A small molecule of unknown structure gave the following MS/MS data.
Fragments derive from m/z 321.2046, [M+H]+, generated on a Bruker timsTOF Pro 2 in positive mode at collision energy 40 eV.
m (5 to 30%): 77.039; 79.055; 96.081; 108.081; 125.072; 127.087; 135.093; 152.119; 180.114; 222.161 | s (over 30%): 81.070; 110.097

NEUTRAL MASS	320.1961
FORMULA	C15H24N6O2
SMILES	CC(C)c1nc(CNC2CCCCC2n2cc(CO)nn2)no1
